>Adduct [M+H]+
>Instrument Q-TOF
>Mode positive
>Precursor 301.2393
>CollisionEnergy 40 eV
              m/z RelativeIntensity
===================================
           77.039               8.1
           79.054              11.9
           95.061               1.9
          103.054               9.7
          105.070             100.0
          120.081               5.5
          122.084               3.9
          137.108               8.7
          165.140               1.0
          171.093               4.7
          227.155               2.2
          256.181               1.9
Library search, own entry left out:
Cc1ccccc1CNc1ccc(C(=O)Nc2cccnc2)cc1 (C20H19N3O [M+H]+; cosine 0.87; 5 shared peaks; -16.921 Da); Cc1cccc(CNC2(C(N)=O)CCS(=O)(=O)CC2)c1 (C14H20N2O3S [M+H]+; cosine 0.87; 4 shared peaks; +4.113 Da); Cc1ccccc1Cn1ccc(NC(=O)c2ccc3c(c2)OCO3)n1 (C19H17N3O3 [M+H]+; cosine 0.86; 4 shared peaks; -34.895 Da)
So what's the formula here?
C18H28N4
Which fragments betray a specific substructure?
77.039 = phenyl
What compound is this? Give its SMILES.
CN(C)Cc1cccc(CNCc2c[nH]nc2C(C)(C)C)c1
